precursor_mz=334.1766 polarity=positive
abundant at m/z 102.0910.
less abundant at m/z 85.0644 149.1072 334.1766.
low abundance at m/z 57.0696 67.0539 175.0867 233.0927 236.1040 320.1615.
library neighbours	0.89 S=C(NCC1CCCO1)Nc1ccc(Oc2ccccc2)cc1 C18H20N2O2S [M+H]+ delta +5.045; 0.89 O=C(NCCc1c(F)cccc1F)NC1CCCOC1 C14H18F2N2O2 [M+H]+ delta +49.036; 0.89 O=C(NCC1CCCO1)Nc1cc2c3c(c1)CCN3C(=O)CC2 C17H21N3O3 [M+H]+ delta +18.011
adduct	[M+H]+
formula	C17H23N3O4
fragments	233.0927 C12H13N2O3+; 149.1072 C9H13N2+; 102.0910 C5H12NO+; 85.0644 C5H9O+
smiles	C1CC(NC(=O)Nc2ccc3c(c2)CN(C(=O)OC)CC3)CCO1
instrument	Orbitrap ID-X
collision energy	20% (normalized)
